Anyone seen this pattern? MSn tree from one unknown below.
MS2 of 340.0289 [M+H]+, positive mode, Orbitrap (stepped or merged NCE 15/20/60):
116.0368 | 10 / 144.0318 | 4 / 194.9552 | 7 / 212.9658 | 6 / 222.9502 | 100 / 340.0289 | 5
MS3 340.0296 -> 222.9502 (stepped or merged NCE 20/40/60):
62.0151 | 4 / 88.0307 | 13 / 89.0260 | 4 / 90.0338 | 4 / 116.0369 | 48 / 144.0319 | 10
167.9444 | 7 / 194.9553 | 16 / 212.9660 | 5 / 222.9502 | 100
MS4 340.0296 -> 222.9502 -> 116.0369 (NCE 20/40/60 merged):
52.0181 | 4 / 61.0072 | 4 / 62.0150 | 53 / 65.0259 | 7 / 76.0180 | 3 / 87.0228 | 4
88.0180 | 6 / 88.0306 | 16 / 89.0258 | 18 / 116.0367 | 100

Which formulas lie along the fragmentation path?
C13H15BrN3O3+ -(C5H11NO2)-> C8H4BrN2O+ -(CBrO)-> C7H4N2+
Write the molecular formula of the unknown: C13H14BrN3O3. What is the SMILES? c12c(Br)cccn1ncc2C(=O)NCC1COCCO1.
